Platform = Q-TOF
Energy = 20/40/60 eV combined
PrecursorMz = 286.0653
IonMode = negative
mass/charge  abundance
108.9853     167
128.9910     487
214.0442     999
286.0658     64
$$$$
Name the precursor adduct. [M-H]-. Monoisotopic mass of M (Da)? 287.0724. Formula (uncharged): C13H15ClFNO3. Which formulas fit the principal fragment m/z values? 214.0442 C10H10ClFNO-, 128.9910 C6H3ClF-, 108.9853 C6H2Cl-. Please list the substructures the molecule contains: carboxylic acid, amide, benzene ring, aryl fluoride, aryl chloride. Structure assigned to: 3-[1-(4-chloro-3-fluorophenyl)-N-(propan-2-yl)formamido]propanoic acid. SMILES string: CC(C)N(CCC(=O)O)C(=O)c1ccc(Cl)c(F)c1.
